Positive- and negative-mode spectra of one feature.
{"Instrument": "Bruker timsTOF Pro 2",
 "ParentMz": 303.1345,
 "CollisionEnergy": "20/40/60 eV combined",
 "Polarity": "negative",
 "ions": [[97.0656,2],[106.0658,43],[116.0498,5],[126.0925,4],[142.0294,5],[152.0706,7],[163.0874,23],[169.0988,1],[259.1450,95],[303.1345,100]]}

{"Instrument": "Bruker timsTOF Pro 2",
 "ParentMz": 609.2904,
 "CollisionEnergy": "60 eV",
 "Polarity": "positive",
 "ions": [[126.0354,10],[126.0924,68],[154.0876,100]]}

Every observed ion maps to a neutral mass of 304.1418 from 303.1345 as [M-H]-, 304.1416 from 609.2904 as [2M+H]+.
Elemental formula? C16H20N2O4. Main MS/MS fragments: from the [2M+H]+ precursor, 154.0876 C8H12NO2+, 126.0924 C7H12NO+, 126.0354 C9H4N+. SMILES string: Cc1cc(NC(=O)CN2CCCCCC2=O)cc(C(=O)O)c1.
